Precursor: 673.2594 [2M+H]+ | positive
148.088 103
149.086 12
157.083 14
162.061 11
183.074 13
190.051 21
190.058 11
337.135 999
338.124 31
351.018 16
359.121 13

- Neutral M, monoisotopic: 336.1256
- What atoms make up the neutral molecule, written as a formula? C15H20N4O3S
- Precursor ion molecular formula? C30H41N8O6S2+
- Top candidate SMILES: Cc1n[nH]c2cc(NC(=O)C3CCCN(S(C)(=O)=O)C3)ccc12
- Substance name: 1-methanesulfonyl-N-(3-methyl-1H-indazol-6-yl)piperidine-3-carboxamide
- Which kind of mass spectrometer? Bruker timsTOF Pro 2
- Which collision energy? 40 eV
- Collision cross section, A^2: 244.6
